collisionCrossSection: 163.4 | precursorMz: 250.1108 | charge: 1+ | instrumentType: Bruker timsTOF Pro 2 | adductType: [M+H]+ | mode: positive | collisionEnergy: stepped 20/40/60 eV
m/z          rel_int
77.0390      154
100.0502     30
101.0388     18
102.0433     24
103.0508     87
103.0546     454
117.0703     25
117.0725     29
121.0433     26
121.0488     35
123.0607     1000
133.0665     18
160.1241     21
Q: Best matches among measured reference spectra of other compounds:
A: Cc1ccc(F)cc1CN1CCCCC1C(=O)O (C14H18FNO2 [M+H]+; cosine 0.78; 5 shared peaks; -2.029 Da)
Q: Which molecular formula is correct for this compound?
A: C11H12FN5O
Q: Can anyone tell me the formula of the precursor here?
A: C11H13FN5O+
Q: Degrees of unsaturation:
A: 8
Q: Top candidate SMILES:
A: CC(NC(=O)Cn1cnnn1)c1ccc(F)cc1
